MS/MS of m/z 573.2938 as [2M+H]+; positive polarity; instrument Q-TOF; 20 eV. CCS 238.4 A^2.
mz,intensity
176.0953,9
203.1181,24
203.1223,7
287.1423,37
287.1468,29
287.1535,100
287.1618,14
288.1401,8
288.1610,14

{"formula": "C15H18N4O2", "fragments": "203.1181 C12H15N2O+", "rdbe": "9", "smiles": "CC(=O)N1CCc2cc(NC(C)c3nc(C)no3)ccc21"}
